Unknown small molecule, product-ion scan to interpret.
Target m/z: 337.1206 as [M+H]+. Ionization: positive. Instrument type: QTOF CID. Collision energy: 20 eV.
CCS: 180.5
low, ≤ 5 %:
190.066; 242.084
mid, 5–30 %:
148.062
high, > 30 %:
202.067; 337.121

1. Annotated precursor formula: C17H14FN6O+
2. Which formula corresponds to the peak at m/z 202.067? C12H9FNO+
3. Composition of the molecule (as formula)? C17H13FN6O
4. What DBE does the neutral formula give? 14
5. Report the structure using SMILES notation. Fc1cc(CNc2ncnc3nc[nH]c23)ccc1Oc1cccnc1
